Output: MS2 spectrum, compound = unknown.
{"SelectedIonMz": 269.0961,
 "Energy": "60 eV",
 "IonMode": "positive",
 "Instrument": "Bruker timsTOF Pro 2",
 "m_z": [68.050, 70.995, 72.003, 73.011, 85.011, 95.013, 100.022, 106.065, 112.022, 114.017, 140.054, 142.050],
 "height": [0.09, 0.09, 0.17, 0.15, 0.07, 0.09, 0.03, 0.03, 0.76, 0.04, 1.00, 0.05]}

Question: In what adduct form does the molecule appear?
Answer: [M+H]+
Question: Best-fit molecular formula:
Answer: C12H16N2O3S
Question: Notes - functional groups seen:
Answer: carboxylic acid, amide, thiazole
Question: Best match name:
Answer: 1-{[3-(4-methyl-1,3-thiazol-2-yl)propyl]carbamoyl}cyclopropane-1-carboxylic acid
Question: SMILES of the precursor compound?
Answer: Cc1csc(CCCNC(=O)C2(C(=O)O)CC2)n1
